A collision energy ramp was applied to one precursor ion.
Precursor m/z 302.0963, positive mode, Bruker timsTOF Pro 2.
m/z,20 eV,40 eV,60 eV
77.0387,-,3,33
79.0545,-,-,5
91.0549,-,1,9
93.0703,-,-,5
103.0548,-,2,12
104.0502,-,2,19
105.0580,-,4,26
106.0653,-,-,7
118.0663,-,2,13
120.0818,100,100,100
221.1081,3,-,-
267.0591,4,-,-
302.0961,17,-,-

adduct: [M+H]+
fragments: 120.0818 C8H10N+; 118.0663 C8H8N+; 105.0580 C7H7N+; 104.0502 C7H6N+; 103.0548 C8H7+; 77.0387 C6H5+
formula: C15H15N3O2S
smiles: CN(CC1=Nc2ccccc2S(=O)(=O)N1)c1ccccc1
